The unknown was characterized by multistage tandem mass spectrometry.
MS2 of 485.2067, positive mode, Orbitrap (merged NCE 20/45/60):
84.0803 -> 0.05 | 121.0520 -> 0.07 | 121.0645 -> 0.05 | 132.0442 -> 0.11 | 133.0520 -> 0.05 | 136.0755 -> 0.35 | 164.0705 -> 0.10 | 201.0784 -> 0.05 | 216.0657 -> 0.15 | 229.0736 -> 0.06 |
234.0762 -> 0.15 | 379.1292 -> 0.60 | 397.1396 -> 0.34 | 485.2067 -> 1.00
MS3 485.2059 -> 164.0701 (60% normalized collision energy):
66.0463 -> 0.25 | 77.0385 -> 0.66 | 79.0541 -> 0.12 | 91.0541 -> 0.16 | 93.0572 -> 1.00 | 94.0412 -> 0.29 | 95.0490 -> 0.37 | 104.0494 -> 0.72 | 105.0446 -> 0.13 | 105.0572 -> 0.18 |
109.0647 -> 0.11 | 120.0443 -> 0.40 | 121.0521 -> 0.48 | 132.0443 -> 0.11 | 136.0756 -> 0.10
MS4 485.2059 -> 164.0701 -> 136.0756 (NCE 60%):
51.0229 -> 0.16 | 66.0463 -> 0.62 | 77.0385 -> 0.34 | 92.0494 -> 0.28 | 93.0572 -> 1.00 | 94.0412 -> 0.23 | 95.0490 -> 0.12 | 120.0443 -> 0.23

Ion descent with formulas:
C29H29N2O5+ -(C20H19NO3)-> C9H10NO2+ -(CO)-> C8H10NO+
1. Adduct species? [M+H]+
2. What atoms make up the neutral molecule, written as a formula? C29H28N2O5
3. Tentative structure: CCOc1ccc2c(c1)c(=O)c(C(=O)c1ccc(CC)cc1)cn2CC(=O)Nc1ccccc1OC
